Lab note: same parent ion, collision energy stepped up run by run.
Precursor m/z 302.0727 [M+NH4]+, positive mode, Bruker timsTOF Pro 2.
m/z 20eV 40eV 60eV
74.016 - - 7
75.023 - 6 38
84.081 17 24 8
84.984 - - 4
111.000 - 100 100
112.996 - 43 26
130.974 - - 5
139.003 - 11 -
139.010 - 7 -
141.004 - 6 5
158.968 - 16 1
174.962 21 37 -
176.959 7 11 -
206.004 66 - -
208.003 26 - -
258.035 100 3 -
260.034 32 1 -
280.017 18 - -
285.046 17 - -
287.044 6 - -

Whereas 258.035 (C11H13ClNO2S+) is the most intense fragment under gentle conditions, 111.000 (C6H4Cl+) prevails under harsh ones.
Dominant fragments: 285.046 C12H14ClN2O2S+; 258.035 C11H13ClNO2S+; 206.004 C7H9ClNO2S+; 174.962 C6H4ClO2S+; 158.968 C6H4ClOS+; 111.000 C6H4Cl+; 84.081 C5H10N+; 75.023 C6H3+
Molecular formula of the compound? C12H13ClN2O2S
Structure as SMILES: CN(C1(C#N)CCC1)S(=O)(=O)c1ccccc1Cl
